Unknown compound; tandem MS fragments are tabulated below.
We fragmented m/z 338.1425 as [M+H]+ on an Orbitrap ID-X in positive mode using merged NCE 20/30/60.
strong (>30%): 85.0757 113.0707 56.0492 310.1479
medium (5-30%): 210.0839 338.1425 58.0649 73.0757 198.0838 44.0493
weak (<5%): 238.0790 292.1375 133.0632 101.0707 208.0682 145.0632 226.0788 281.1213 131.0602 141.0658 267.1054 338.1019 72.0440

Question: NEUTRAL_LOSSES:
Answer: CO (carbon monoxide) to 310.1479
Question: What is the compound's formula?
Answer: C15H17F2N5O2
Question: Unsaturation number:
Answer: 9
Question: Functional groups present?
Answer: amide; lactam; tertiary amine; benzene ring; piperazine; pyrazole
Question: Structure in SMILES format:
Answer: O=C1CN(CC(=O)Nc2nn(CC(F)F)c3ccccc23)CCN1
